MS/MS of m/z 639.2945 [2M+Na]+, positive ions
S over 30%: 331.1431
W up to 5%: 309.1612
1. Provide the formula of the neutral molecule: C19H20N2O2
2. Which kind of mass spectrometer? Bruker timsTOF Pro 2
3. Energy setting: 20 eV
4. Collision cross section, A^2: 237.3
